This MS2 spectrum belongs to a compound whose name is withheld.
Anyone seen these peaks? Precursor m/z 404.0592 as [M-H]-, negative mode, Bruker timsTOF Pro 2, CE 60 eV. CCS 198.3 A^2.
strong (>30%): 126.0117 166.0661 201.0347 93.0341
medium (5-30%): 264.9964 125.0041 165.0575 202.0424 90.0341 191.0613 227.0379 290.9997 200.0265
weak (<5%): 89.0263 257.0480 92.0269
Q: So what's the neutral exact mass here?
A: 405.0662
Q: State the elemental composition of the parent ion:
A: C17H15ClN5O3S-
Q: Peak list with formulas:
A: 290.9997 C13H8ClN2O2S-; 126.0117 C6H5ClN-; 90.0341 C6H4N-
Q: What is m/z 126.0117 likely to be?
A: C6H5ClN-
Q: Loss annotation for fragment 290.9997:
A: C4H7N3O
Q: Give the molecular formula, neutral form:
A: C17H16ClN5O3S
Q: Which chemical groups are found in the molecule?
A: amide, aniline nitrogen, sulfonamide, benzene ring, aryl chloride
Q: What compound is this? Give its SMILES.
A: Cn1ncnc1CNC(=O)c1ccc(S(=O)(=O)Nc2ccccc2Cl)cc1
